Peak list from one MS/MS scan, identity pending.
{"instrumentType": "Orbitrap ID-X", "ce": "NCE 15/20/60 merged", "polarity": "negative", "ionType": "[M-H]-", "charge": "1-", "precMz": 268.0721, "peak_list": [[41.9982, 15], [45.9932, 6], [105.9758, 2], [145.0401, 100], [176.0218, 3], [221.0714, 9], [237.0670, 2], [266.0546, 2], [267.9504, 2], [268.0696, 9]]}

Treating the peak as [M-H]- leaves a neutral of 268.0721 + 1.0073 = 269.0794 Da.
Candidates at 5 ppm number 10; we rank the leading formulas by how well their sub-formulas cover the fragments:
C14H11N3O3 -2.5 ppm, 97%
C6H13ClFN7O2 -3.5 ppm, 97%
C8H12N7O2P +1.4 ppm, 90%
C9H12ClN7O +0.7 ppm, 86%
Tied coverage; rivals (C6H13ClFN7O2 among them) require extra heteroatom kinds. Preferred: C14H11N3O3, -2.5 ppm, RDBE 11.
Main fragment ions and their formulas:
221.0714 C14H9N2O-, loss of HNO2
176.0218 C8H4N2O3-, loss of C6H6N
145.0401 C8H5N2O-, loss of C6H5NO2
45.9932 NO2-, loss of C14H10N2O
41.9982 CNO-, loss of C13H10N2O2; cyanate
The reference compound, O=C1NC(c2ccc([N+](=O)[O-])cc2)Nc2ccccc21, has the formula C14H11N3O3.
